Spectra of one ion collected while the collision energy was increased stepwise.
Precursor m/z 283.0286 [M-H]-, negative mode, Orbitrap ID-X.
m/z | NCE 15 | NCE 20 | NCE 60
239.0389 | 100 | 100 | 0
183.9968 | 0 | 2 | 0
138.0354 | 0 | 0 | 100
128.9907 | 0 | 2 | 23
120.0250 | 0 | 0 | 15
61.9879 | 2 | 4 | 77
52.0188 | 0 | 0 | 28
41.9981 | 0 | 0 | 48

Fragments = 239.0389 C11H9ClFN2O-, 128.9907 C6H3ClF-, 120.0250 C7H3FN-, 52.0188 C3H2N-, 41.9981 CNO-
Formula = C12H10ClFN2O3
Name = 1-[(2-chloro-4-fluorophenyl)methyl]-6-oxo-1,4,5,6-tetrahydropyridazine-3-carboxylic acid
Smiles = Fc1ccc(CN2N=C(C(=O)O)CCC2=O)c(Cl)c1
